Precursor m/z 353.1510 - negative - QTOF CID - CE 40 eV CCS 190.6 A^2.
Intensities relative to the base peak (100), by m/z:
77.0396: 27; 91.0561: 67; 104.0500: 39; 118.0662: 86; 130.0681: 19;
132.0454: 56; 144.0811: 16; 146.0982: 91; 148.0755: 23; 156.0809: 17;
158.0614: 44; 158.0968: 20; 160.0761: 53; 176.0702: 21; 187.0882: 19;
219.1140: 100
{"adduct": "[M-H]-", "neutral_mass": "354.1580", "precursor_ion": "C20H21N2O4-", "fragments": "219.1140 C12H15N2O2-, 146.0982 C10H12N-, 118.0662 C8H8N-", "formula": "C20H22N2O4", "rdbe": "11", "groups": "carboxylic acid, amide, tertiary amine, benzene ring, morpholine", "smiles": "O=C(O)c1ccc(CNC(=O)C2CN(Cc3ccccc3)CCO2)cc1"}
